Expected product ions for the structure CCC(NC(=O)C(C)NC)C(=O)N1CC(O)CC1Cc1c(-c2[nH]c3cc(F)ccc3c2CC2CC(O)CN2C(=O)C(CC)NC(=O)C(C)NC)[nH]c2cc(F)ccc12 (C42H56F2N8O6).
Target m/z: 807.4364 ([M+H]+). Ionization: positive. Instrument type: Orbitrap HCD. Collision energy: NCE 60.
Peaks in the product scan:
# INTENSE
58.065 [C3H8N+], 86.060 [C4H8NO+]
# MODERATE
68.049 [C4H6N+], 80.049 [C5H6N+], 100.075 [C5H10NO+], 148.056 [C9H7FN+], 297.120 [C18H15F2N2+]
# FAINT
56.049 [C3H6N+], 82.065 [C5H8N+], 233.109 [C13H14FN2O+], 282.097, 295.105
